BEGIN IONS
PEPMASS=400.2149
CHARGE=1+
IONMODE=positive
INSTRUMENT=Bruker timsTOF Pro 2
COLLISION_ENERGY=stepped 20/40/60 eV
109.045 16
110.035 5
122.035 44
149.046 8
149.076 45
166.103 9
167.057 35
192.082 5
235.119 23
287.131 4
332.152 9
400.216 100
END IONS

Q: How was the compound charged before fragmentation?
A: [M+H]+
Q: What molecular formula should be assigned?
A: C21H26FN5O2
Q: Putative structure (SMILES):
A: O=C(Cn1cc(NC(=O)N2CCCC2c2ccc(F)cc2)cn1)NC1CCCC1
Q: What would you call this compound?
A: N-{1-[(cyclopentylcarbamoyl)methyl]-1H-pyrazol-4-yl}-2-(4-fluorophenyl)pyrrolidine-1-carboxamide
